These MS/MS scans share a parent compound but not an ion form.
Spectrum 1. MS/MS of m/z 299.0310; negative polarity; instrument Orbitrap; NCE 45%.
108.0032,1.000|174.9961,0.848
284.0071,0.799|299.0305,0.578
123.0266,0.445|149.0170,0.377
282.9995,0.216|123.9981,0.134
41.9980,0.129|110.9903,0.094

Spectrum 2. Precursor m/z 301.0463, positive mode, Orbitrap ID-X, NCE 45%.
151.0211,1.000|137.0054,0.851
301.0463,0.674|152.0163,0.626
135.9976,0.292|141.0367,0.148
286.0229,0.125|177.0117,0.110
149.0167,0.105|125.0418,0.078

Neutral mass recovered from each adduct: 300.0383 from 299.0310 as [M-H]-; 300.0390 from 301.0463 as [M+H]+.
Q: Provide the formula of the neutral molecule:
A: C15H12N2OS2
Q: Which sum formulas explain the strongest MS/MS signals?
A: from the [M+H]+ precursor, 286.0229 C14H10N2OS2+, 152.0163 C7H6NOS+, 151.0211 C8H7OS+, 137.0054 C7H5OS+, 135.9976 C7H4OS+
Q: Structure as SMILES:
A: CSc1cccc(C(=O)Nc2ccc3scnc3c2)c1
